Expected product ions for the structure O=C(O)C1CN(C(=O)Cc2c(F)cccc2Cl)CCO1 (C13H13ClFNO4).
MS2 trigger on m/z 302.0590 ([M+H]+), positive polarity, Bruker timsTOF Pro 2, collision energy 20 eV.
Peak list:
| m/z | rel. int. | ion |
|---|---|---|
| 132.0663 | 100 | C5H10NO3+ |
| 302.0596 | 85 | C13H14ClFNO4+ |
| 143.0066 | 63 | C7H5ClF+ |
| 256.0544 | 56 | C12H12ClFNO2+ |
| 86.0612 | 42 | C4H8NO+ |
